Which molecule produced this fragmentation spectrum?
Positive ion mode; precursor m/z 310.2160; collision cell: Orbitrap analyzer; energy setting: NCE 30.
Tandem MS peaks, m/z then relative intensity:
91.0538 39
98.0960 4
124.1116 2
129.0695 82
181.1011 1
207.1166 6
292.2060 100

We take [M+H]+, so the intact neutral weighs 310.2160 - 1.0073 = 309.2087 Da.
There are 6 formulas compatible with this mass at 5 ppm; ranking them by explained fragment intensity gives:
C21H27NO -1.7 ppm, 100%
C11H25F2N7O -0.5 ppm, 83%
C14H24FN7 +3.2 ppm, 57%
C13H31N3O3S +0.4 ppm, 48%
Of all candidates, C21H27NO explains the product ions best (-1.7 ppm, RDBE 9).
Taking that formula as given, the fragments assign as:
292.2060 C21H26N+, loss of water (H2O)
207.1166 C16H15+, loss of C5H13NO
129.0695 C10H9+, loss of C11H19NO
98.0960 C6H12N+, loss of C15H16O
91.0538 C7H7+, loss of C14H21NO
Matched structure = Diphenidol, C21H27NO, OC(CCCN1CCCCC1)(c1ccccc1)c1ccccc1
Compound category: Benzene and substituted derivatives / Diphenylmethanes
